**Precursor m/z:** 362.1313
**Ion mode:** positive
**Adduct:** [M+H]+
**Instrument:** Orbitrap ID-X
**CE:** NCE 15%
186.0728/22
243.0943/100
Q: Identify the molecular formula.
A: C18H17F2N3O3
Q: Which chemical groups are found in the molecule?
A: lactam; methoxy; urea; benzene ring; aryl fluoride
Q: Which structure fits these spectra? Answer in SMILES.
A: COc1cc(F)c(C2CNC(=O)C2NC(=O)Nc2ccccc2)c(F)c1
